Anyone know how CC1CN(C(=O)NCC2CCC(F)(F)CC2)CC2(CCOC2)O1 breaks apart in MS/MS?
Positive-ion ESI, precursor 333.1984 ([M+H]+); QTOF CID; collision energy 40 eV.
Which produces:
<mz_values>158.118 140.107 112.112 110.096 98.060 88.076 83.049 70.065</mz_values>
<intensity_values>50.5 24.3 12.3 9.6 8.0 77.2 100.0 39.9</intensity_values>
<ion>"C8H16NO2+" "C8H14NO+" "C7H14N+" "C7H12N+" "C5H8NO+" "C4H10NO+" "C5H7O+" "C4H8N+"</ion>
CCS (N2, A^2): 179.6
